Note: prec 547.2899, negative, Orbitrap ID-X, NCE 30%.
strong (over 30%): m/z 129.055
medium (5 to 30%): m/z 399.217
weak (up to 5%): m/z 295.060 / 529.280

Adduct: [M-H]-
Neutral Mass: 548.2985
Formula: C30H44O9
Class: Lipids and lipid-like molecules > Prenol lipids
Name: 20-Hydroxylganoderic acid G
Smiles: CC(CC(=O)CC(C)(O)C1CC(=O)C2(C)C3=C(C(=O)C(O)C12C)C1(C)CCC(O)C(C)(C)C1CC3O)C(=O)O
